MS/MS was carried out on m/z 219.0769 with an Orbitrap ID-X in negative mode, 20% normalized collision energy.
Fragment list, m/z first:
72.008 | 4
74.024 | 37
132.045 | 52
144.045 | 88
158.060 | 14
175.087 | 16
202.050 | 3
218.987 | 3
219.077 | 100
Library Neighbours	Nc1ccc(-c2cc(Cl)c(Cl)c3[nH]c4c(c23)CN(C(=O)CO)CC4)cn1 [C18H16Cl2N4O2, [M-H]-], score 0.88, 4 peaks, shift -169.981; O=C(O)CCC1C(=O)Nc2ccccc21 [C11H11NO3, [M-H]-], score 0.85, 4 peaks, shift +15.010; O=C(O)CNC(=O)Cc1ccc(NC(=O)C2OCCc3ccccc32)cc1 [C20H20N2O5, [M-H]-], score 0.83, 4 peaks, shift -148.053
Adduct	[M-H]-
Neutral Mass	220.0848
Candidate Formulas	C6H13ClN6O (+1.1 ppm), C9H14F2N2S (-1.8 ppm), C11H12N2O3 (-2.8 ppm), C6H12F4N2O2 (+3.1 ppm)
Formula	C11H12N2O3
Precursor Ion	C11H11N2O3-
Diagnostic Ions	74.024 = glycinate
Rdbe	7
Smiles	C(=O)(O)C(N)Cc1c[nH]c2ccc(O)cc12
Name	5-hydroxy-L-tryptophan
Reported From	Homo sapiens
